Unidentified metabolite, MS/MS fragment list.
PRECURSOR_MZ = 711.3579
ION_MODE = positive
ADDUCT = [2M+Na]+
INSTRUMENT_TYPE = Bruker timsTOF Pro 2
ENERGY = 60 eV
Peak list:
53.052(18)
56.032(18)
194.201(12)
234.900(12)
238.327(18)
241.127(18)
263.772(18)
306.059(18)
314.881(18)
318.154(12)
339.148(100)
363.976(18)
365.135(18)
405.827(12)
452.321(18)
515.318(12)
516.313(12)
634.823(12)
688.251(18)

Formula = C18H24N4O3
Smiles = CCOc1nc2cc(C(=O)NC3C(=O)NCC3(CC)CC)ccc2[nH]1
